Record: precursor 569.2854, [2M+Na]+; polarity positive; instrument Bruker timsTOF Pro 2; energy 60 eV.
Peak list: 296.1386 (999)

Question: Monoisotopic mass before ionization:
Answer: 273.1477
Question: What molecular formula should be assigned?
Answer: C15H19N3O2
Question: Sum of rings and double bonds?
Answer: 8
